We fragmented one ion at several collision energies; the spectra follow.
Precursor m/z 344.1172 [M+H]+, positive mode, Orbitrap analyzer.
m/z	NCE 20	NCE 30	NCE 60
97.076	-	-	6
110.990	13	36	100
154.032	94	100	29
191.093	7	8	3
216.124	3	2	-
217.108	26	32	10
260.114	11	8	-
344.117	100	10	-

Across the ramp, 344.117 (C16H18N5O2S+) is the base peak at the low end and 110.990 (C5H3OS+) at the high end.
Major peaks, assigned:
260.114 C12H14N5O2+; 217.108 C11H13N4O+; 154.032 C7H8NOS+; 110.990 C5H3OS+
Composition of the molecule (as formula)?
C16H17N5O2S
What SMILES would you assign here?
Cc1cc(C)n(-c2ccc(=O)n(CCNC(=O)c3cccs3)n2)n1
